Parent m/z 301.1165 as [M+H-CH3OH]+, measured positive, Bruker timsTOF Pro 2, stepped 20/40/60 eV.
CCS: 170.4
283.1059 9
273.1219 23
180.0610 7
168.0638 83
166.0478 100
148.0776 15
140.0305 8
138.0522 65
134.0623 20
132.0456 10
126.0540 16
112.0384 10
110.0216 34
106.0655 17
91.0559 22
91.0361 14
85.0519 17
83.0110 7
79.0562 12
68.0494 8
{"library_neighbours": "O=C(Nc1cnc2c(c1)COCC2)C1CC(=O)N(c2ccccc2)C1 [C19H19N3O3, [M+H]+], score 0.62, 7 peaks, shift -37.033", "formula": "C15H19F3N2O3", "fragments": "273.1219 C13H16F3N2O+; 168.0638 C6H9F3NO+; 166.0478 C6H7F3NO+; 138.0522 C5H7F3N+; 126.0540 C6H8NO2+; 110.0216 C3H3F3N+; 106.0655 C7H8N+; 85.0519 C4H7NO+", "groups": "amide, methoxy, tertiary amine, benzene ring, morpholine, trifluoromethyl", "smiles": "C(F)(F)(F)CN1CCOCC1C(=O)Nc1cccc(COC)c1"}
